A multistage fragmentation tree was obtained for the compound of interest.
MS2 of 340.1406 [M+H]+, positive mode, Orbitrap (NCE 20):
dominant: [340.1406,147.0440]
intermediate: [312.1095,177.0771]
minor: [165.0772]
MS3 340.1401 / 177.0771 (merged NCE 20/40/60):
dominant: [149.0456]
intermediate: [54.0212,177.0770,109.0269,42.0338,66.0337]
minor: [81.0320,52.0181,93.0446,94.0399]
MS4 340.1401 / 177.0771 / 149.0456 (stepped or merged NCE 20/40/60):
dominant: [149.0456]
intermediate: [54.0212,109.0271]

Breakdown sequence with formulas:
C17H18N5O3+, minus C9H9NO2 gives C8H9N4O+, minus C2H4 gives C6H5N4O+
Formula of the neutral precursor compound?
C17H17N5O3
Report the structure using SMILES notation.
C(NC(=O)c1ccc(C(C)=O)cc1)c1nnc2c(OCC)nccn12
